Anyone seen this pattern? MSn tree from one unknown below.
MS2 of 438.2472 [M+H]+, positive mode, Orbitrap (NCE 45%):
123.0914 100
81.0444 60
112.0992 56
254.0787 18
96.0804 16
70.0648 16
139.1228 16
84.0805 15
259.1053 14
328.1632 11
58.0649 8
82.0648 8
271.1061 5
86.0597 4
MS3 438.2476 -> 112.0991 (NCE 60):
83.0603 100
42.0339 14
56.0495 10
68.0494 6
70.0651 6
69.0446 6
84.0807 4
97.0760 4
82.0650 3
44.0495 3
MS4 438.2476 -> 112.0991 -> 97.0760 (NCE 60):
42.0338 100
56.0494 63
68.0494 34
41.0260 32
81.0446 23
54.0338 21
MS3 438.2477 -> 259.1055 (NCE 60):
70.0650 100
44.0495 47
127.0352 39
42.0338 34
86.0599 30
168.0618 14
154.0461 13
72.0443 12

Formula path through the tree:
C22H31F3N5O+ -(C16H19F3N3O)-> C6H12N2+ -(CH3)-> C5H9N2+
C22H31F3N5O+ -(C10H17N3)-> C12H14F3N2O+
Q: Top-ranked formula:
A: C22H30F3N5O
Q: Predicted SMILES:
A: CC(C(=O)Nc1ccccc1C(F)(F)F)N1CCCN(Cc2nccn2C(C)C)CC1
